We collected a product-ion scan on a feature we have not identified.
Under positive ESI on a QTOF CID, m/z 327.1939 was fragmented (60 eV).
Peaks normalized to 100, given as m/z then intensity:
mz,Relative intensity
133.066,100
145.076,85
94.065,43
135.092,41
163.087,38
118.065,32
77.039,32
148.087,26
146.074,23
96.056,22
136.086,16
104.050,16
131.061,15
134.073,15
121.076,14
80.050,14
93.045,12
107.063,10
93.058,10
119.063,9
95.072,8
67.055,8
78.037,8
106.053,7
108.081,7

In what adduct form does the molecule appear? [M+H]+. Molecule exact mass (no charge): 326.1855. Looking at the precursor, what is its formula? C17H23N6O+. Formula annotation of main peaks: 163.087 C9H11N2O+; 148.087 C8H10N3+; 145.076 C9H9N2+; 136.086 C7H10N3+; 135.092 C8H11N2+; 118.065 C8H8N+; 104.050 C7H6N+; 96.056 C4H6N3+. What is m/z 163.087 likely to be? C9H11N2O+. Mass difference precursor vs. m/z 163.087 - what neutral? C8H12N4. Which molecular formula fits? C17H22N6O. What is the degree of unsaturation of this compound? 10. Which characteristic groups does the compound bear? amide, aniline nitrogen, pyrrolidine, pyrimidine. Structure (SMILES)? Cc1ncc(C(=O)N2CCCC2c2ccc(N)nn2)c(C(C)C)n1.
